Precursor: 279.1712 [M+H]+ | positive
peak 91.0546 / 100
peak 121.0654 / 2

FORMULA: C15H22N2O3
PRECURSOR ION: C15H23N2O3+
FRAGMENTS: 91.0546 C7H7+
SMILES: COc1ccccc1CN1CCN(C(C)C(=O)O)CC1
NAME: 2-{4-[(2-methoxyphenyl)methyl]piperazin-1-yl}propanoic acid
INSTRUMENT: Bruker timsTOF Pro 2
COLLISION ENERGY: 60 eV
CCS: 162.3
